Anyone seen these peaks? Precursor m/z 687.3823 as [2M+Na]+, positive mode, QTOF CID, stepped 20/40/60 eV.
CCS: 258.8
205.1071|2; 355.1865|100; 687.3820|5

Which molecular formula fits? C16H24N6O2. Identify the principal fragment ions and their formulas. 355.1865 C16H24N6NaO2+. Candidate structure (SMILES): COC1CC(c2nncn2C)N(C(=O)c2cc(C(C)(C)C)n[nH]2)C1.
